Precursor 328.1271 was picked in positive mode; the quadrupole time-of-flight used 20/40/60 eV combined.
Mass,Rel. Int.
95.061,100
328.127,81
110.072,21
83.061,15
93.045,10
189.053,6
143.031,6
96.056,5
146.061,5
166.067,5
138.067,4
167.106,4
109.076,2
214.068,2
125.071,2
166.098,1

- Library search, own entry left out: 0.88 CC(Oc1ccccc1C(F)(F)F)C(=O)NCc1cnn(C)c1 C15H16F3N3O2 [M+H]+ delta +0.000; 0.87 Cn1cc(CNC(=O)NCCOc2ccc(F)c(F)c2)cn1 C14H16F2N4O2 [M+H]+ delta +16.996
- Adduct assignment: [M+H]+
- Neutral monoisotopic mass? 327.1195
- Which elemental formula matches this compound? C15H16F3N3O2
- Assign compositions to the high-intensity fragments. 110.072 C5H8N3+; 95.061 C5H7N2+; 83.061 C4H7N2+
- Can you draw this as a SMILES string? Cc1n[nH]cc1CNC(=O)C(C)Oc1ccccc1C(F)(F)F
